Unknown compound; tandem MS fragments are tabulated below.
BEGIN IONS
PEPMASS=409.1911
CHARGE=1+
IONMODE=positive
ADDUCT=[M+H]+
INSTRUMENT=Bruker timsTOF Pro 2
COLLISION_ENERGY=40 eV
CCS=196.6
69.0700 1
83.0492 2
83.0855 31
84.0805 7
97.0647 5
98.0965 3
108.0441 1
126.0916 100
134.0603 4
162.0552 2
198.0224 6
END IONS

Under [M+H]+, neutral M equals 409.1911 - 1.0073 = 408.1838 Da.
Formula: C19H28N4O4S, +1.7 ppm, RDBE 8 (one of 118 candidates at 10 ppm).
My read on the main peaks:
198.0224 C8H8NO3S+, loss of C11H21N3O
134.0603 C8H8NO+, loss of C11H21N3O3S
126.0916 C7H12NO+, loss of C12H17N3O3S
97.0647 C6H9O+, loss of C13H20N4O3S
84.0805 C5H10N+, loss of C14H19N3O4S; tetrahydropyridinium (piperidine type)
83.0855 C6H11+, loss of C13H18N4O4S
Cleavage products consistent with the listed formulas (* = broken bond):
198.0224 *S(=O)(=O)c1ccc(NC(C)=O)cc1
134.0603 *c1ccc(NC(C)=O)cc1
126.0916 *C(=O)N1CCC(C)CC1
84.0805 *C1CCN(*)CC1
Output: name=N-(4-{[4-(4-methylpiperidine-1-carbonyl)piperazin-1-yl]sulfonyl}phenyl)acetamide; formula=C19H28N4O4S; smiles=CC(=O)Nc1ccc(S(=O)(=O)N2CCN(C(=O)N3CCC(C)CC3)CC2)cc1
